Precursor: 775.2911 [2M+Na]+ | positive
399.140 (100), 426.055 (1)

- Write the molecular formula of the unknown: C19H19F3N4O
- Fragment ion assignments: 399.140 C19H19F3N4NaO+
- What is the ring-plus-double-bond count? 11
- MS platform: Bruker timsTOF Pro 2
- Energy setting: 40 eV
- CCS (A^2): 270.9
